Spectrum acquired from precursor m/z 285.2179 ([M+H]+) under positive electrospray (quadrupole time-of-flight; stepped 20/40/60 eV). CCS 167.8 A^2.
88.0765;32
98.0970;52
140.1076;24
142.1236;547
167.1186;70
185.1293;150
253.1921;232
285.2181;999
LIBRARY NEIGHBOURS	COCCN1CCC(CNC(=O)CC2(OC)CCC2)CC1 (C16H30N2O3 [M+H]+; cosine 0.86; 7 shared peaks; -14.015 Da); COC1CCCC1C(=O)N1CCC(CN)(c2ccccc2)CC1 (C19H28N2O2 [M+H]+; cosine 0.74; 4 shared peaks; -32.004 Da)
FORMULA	C15H28N2O3
GROUPS	amide, alcohol, methoxy, tertiary amine, piperidine
SMILES	C1CCC1(CC(=O)NCC1CCN(CCO)CC1)OC
